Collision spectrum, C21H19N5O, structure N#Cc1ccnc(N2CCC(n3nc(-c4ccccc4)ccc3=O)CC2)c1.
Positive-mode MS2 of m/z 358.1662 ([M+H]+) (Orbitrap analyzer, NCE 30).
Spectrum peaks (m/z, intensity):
358.1672 (17), 186.1026 (100), 173.0711 (19), 132.0554 (87)
